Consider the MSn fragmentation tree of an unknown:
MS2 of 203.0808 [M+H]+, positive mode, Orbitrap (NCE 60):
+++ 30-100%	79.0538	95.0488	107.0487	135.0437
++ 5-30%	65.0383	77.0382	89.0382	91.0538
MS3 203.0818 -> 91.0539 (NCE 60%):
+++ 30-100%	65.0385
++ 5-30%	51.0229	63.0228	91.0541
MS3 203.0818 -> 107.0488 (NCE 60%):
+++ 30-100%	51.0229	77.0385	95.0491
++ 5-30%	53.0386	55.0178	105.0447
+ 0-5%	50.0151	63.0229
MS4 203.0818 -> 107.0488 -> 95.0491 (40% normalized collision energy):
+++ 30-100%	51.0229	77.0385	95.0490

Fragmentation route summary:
C11H11N2O2+ -(C4H4N2O2)-> C7H7+
C11H11N2O2+ -(C4H4N2O)-> C7H7O+ -(C)-> C6H7O+
Suggest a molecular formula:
C11H10N2O2
Candidate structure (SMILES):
O=C(O)c1cccc(Cn2cccn2)c1
